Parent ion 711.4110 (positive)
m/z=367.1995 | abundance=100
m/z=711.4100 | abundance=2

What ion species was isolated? [2M+Na]+
MolecularFormula: C20H28N2O3
MS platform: Bruker timsTOF Pro 2
Energy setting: 20/40/60 eV combined
Collision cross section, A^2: 265.3
